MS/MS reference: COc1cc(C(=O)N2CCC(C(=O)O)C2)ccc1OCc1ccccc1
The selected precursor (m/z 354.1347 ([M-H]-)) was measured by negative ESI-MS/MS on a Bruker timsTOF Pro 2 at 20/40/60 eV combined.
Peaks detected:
intense, 30-100%: [178.051 [C9H8NO3-], 354.134 [C20H20NO5-], 163.027 [C8H5NO3-], 219.089 [C12H13NO3-]]
moderate, 5-30%: [310.144 [C19H20NO3-], 263.080 [C13H13NO5-]]
faint, 0-5%: [218.084 [C12H12NO3-], 165.043 [C8H7NO3-], 119.038 [C7H5NO-], 122.037 [C7H6O2-]]
CCS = 197.3
